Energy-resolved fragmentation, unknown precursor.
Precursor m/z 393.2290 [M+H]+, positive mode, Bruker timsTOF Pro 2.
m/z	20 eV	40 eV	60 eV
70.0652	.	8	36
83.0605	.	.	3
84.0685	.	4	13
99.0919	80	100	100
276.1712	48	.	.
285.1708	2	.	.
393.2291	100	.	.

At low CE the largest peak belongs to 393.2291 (C23H29N4O2+); by high CE, 99.0919 (C5H11N2+) is largest.
Which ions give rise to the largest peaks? 276.1712 C15H22N3O2+; 99.0919 C5H11N2+; 84.0685 C4H8N2+; 70.0652 C4H8N+. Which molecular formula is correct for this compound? C23H28N4O2. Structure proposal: COc1ccc(C(CNC(=O)C2CNCCN2C)c2c[nH]c3ccccc23)cc1.
